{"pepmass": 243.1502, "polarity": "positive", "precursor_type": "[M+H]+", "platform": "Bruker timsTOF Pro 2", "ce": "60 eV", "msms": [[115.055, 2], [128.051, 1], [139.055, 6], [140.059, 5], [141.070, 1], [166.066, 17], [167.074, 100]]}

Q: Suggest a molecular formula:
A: C15H18N2O
Q: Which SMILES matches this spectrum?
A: c1cccc(C(NCCCO)c2ccccn2)c1
Q: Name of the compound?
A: 3-{[phenyl(pyridin-2-yl)methyl]amino}propan-1-ol
